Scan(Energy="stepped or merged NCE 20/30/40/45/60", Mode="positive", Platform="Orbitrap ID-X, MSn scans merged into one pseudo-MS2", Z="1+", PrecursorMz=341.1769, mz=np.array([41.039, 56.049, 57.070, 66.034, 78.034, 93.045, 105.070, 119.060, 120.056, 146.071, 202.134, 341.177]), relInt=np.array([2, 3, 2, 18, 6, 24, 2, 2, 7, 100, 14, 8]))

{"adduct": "[M+H]+", "candidate_formulas": "C19H29FS2 (+0.4 ppm), C19H21FN4O (-0.9 ppm), C11H23ClF2N8 (-1.8 ppm), C12H18F2N10 (+3.6 ppm), C16H27F3O2S (+3.6 ppm); 22 CHNOPSFCl formulas within 5 ppm", "formula": "C19H21FN4O", "fragments": "202.134 C12H16N3+; 146.071 C8H8N3+; 120.056 C6H6N3+; 56.049 C3H6N+", "groups": "amide, benzene ring, pyridine, imidazole, aryl fluoride", "name": "2-FLUORO-N-{2-[3-(2-METHYLPROPYL)-3H-IMIDAZO[4,5-B]PYRIDIN-2-YL]ETHYL}BENZAMIDE", "smiles": "CC(C)Cn1c(CCNC(=O)c2ccccc2F)nc2cccnc21"}
